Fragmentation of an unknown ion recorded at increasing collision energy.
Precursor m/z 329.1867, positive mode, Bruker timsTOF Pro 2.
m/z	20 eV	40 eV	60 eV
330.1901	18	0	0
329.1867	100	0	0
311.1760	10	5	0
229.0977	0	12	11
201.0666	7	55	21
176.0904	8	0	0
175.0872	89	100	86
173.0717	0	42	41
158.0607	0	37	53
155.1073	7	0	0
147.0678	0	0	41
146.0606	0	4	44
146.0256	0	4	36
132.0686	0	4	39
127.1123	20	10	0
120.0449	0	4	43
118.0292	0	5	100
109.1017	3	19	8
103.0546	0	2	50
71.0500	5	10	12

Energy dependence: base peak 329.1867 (C19H25N2O3+) at low CE -> 118.0292 (C7H4NO+) at high CE.
Question: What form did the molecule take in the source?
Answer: [M+H]+
Question: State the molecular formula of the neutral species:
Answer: C19H24N2O3
Question: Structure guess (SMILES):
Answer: Cc1cnc(-c2cccc(NC(=O)C3CCCOC3C(C)C)c2)o1
